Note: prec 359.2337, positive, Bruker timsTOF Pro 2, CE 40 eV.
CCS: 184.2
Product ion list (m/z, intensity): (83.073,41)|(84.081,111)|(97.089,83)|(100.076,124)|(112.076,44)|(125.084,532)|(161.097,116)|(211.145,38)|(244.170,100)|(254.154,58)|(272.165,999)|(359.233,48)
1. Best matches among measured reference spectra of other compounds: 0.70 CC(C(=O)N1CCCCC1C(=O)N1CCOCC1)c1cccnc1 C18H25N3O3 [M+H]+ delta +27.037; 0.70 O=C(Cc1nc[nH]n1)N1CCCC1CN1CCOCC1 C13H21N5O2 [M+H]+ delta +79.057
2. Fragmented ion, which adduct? [M+H]+
3. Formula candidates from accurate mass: C12H32FN6O3P (+1.9 ppm), C21H30N2O3 (+2.2 ppm), C17H26N8O (+9.7 ppm); 29 CHNOPSFCl formulas within 10 ppm
4. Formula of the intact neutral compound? C21H30N2O3
5. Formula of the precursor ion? C21H31N2O3+
6. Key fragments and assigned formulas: 272.165 C17H22NO2+; 125.084 C7H11NO+; 100.076 C5H10NO+
7. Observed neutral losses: C4H9NO (morpholine) to 272.165
8. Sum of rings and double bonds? 8
9. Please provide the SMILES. O=C(COc1ccc2c(c1)CCCC2)N1CCCC1CN1CCOCC1
